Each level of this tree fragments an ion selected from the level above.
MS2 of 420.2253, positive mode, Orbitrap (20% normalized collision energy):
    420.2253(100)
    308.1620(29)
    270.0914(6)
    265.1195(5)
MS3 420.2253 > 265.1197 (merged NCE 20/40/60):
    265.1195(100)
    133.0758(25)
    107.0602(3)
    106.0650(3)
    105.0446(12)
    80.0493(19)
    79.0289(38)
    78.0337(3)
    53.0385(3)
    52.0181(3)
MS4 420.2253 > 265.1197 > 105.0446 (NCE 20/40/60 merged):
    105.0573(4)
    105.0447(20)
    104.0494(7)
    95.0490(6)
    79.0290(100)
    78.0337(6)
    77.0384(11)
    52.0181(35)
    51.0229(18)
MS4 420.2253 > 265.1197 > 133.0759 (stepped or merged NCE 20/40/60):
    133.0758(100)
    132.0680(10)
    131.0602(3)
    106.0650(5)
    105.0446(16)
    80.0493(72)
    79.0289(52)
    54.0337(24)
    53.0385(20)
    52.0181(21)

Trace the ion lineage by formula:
C21H26N9O+ -(C7H13N3O)-> C14H13N6+ -(C8H8N4)-> C6H5N2+
1. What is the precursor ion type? [M+H]+
2. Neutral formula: C21H25N9O
3. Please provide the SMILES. CC(C)c1noc(CN2CCCN(c3ccc4nnc(-c5cccnc5)n4n3)CC2)n1
